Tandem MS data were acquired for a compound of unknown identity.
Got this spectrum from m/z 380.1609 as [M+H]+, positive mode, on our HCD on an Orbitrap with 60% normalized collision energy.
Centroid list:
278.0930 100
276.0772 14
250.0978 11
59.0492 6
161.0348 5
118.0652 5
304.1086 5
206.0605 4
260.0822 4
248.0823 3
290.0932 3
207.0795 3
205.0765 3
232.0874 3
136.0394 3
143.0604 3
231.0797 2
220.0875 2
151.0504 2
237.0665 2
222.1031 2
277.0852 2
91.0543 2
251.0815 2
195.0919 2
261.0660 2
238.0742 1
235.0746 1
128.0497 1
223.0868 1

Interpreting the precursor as [M+H]+ gives M = 380.1609 - 1.0073, i.e. 379.1536 Da.
Only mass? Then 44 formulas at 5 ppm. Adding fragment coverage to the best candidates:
C12H23FN7O4P +0.8 ppm, 93%
C21H21N3O4 +1.1 ppm, 100%
C11H19F2N9O4 +2.2 ppm, 90%
C13H25N5O6S +2.8 ppm, 93%
C15H22N7O3P +3.8 ppm, 85%
Result: C21H21N3O4 explains the most MS/MS signal at +1.1 ppm, RDBE 13.
Formulas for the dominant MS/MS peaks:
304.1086 C18H14N3O2+, loss of C3H8O2
278.0930 C16H12N3O2+, loss of C5H10O2
276.0772 C16H10N3O2+, loss of C5H12O2
260.0822 C16H10N3O+, loss of C5H12O3
250.0978 C15H12N3O+, loss of C6H10O3
118.0652 C8H8N+, loss of C13H14N2O4
59.0492 C3H7O+, loss of C18H15N3O3
These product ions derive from C#Cc1cccc(Nc2ncnc3cc(OCCOC)c(OCCO)cc23)c1, molecular formula C21H21N3O4.
Which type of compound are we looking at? Organoheterocyclic compounds > Diazanaphthalenes > Benzodiazines
